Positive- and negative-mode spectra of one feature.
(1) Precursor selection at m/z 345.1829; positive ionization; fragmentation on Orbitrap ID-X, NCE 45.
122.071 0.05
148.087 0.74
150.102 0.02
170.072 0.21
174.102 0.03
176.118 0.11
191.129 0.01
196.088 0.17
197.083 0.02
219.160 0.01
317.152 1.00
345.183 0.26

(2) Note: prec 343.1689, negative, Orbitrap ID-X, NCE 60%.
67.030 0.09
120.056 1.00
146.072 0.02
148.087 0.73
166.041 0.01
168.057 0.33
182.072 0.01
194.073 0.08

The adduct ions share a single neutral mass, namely 344.1756 from 345.1829 as [M+H]+; 344.1762 from 343.1689 as [M-H]-.
formula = C17H21FN6O
smiles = C1(c2cc(N3CCN(c4nc(C)c(F)c(=O)[nH]4)CC3)ncn2)CCC1
